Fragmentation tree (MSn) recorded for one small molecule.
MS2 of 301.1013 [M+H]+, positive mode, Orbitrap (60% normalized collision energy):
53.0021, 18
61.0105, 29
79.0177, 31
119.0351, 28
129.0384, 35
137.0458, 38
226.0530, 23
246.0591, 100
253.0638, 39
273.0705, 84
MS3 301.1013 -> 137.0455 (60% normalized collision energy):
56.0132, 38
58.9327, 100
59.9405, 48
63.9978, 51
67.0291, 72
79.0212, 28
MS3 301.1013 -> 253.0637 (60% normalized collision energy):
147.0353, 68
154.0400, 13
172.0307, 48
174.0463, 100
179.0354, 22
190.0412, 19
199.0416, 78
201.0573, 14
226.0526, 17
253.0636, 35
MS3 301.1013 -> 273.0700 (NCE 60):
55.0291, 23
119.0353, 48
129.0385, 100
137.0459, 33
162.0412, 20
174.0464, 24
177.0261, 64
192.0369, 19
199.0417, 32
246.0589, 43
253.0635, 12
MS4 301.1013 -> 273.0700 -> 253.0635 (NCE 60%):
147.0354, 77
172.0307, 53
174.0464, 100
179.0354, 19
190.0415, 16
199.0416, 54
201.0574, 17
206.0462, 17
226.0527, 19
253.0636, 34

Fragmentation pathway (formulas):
C14H11F2N6+ -(C2H5F)-> C12H6FN6+
C14H11F2N6+ -(C2H4)-> C12H7F2N6+ -(FH)-> C12H6FN6+
{"formula": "C14H10F2N6", "smiles": "CCn1cnc2c(Nc3cc(F)cc(F)c3)nc(C#N)nc21", "name": "Cruzain-IN-1"}
